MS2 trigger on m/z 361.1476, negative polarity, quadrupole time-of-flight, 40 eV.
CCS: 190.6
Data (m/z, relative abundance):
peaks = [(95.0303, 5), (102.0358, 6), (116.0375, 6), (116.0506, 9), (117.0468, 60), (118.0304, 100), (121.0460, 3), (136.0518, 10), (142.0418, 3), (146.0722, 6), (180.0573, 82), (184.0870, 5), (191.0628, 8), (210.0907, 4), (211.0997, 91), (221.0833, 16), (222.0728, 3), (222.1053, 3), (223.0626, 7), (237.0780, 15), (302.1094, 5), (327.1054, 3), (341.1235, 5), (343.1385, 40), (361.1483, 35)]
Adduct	[M-H]-
Formula	C21H19FN4O
Smiles	Cc1nn(-c2ccc(C#N)cc2)c(NC(=O)CCc2cccc(F)c2)c1C
